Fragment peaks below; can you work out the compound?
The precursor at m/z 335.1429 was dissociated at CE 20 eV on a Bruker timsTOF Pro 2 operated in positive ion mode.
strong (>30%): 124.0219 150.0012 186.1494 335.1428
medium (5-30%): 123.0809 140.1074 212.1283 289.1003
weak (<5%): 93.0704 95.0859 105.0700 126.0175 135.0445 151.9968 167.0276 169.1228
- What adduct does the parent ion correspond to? [M+H]+
- Chemical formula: C17H22N2O3S
- Canonical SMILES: CCOC1CC(NC(=O)c2cc3sccc3[nH]2)C12CCOCC2
- Proper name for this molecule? N-{3-ethoxy-7-oxaspiro[3.5]nonan-1-yl}-4H-thieno[3,2-b]pyrrole-5-carboxamide
